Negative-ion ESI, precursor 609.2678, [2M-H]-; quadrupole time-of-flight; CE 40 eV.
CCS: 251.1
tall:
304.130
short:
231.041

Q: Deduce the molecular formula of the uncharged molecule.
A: C15H19N3O4
Q: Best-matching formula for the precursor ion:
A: C30H37N6O8-
Q: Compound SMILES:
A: CC(C)(C)NC(=O)CNC(=O)c1ccc2c(c1)NC(=O)CO2
